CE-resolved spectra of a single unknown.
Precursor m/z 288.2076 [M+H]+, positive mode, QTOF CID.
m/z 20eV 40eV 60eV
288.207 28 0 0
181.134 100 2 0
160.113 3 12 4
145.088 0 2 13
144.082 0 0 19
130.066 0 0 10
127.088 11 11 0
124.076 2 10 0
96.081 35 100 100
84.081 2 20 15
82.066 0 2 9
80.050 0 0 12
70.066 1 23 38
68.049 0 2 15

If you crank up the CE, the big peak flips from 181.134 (C10H17N2O+) to 96.081 (C6H10N+).
1. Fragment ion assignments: 181.134 C10H17N2O+; 160.113 C11H14N+; 145.088 C10H11N+; 144.082 C10H10N+; 130.066 C9H8N+; 127.088 C6H11N2O+; 96.081 C6H10N+; 84.081 C5H10N+
2. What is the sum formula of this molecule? C17H25N3O
3. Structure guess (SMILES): C=CCNC(=O)CN1CCC(Nc2ccc(C)cc2)CC1
4. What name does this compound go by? 2-{4-[(4-methylphenyl)amino]piperidin-1-yl}-N-(prop-2-en-1-yl)acetamide
